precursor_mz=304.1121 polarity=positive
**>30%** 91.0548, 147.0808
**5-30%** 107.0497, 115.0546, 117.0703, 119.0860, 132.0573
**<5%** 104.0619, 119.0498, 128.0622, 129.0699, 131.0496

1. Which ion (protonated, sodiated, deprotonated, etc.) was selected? [M+H]+
2. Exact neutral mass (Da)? 303.1041
3. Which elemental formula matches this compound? C15H17N3O2S
4. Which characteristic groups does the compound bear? amide, methoxy, benzene ring
5. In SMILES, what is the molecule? COc1ccccc1C1(C(=O)N(C)c2nnc(C)s2)CC1
6. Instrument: Bruker timsTOF Pro 2
7. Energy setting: 40 eV
8. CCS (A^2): 167.6
